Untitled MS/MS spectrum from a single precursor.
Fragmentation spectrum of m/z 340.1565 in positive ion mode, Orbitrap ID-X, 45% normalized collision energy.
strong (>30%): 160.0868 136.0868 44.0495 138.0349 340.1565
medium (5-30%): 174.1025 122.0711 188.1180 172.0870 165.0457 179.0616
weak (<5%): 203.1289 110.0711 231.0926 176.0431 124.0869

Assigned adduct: [M+H]+. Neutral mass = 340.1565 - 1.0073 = 339.1492 Da.
formula_candidates=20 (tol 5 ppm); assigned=C18H18FN5O; error=-0.9 ppm; rdbe=12
Key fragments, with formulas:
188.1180 C11H14N3+, loss of C7H5FN2O
174.1025 C10H12N3+, loss of C8H7FN2O
172.0870 C10H10N3+, loss of C8H9FN2O
165.0457 C8H6FN2O+, loss of C10H13N3
160.0868 C9H10N3+, loss of C9H9FN2O
138.0349 C7H5FNO+, loss of C11H14N4
136.0868 C7H10N3+, loss of C11H9FN2O
122.0711 C6H8N3+, loss of C12H11FN2O
44.0495 C2H6N+, loss of C16H13FN4O
Pieces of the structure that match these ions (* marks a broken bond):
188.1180 *CC1CN(c2nccc(C)n2)CC1C*
160.0868 *C1CN(c2nccc(C)n2)CC1*
138.0349 *c1nc2ccc(F)cc2o1
136.0868 *CN(C*)c1nccc(C)n1
Conclusion: 6-fluoro-2-[5-(4-methylpyrimidin-2-yl)-octahydropyrrolo[3,4-c]pyrrol-2-yl]-1,3-benzoxazole, C18H18FN5O, c1cc(F)cc2oc(N3CC4CN(c5nccc(C)n5)CC4C3)nc12.
